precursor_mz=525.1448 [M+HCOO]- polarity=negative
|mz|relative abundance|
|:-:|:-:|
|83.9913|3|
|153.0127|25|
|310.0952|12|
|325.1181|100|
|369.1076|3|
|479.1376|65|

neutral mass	480.1467
candidate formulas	C24H24N4O5S (-0.3 ppm), C25H26ClN4O2P (-3.3 ppm), C14H31ClFN6O5PS (-4.3 ppm); 175 CHNOPSFCl formulas within 5 ppm
formula	C24H24N4O5S
fragments	479.1376 C24H23N4O5S-, 153.0127 C6H5N2OS-
class	Organooxygen compounds / Ethers
smiles	COc1cc(Oc2ccnc3cc(OC)c(OC)cc23)ccc1NC(=O)NC(C)c1nccs1
instrument	Orbitrap ID-X
collision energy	NCE 20
